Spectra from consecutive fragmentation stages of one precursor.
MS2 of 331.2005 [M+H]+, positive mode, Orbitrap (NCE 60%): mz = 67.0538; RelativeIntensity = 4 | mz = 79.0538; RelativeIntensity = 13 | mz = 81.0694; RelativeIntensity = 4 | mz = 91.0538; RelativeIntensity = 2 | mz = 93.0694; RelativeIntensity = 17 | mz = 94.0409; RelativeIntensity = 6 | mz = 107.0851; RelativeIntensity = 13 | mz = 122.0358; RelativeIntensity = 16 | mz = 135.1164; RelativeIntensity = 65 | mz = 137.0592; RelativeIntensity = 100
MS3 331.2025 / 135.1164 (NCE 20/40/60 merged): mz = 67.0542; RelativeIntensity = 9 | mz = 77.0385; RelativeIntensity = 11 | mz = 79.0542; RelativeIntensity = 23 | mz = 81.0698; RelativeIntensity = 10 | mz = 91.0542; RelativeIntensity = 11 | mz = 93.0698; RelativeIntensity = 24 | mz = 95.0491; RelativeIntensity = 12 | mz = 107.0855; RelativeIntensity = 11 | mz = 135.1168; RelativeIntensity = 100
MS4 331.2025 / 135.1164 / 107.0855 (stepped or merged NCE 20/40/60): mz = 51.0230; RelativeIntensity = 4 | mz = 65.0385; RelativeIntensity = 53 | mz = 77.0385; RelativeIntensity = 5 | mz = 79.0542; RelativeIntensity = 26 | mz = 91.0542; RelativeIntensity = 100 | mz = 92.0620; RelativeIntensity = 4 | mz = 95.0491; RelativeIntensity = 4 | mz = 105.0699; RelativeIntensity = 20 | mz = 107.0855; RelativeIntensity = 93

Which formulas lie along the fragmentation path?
C19H27N2O3+, minus C9H12N2O3 gives C10H15+, minus C2H4 gives C8H11+
Molecular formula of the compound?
C19H26N2O3
Deduced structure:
COc1ccc(CNC(=O)NC23CC4CC(CC(C4)C2)C3)cc1O
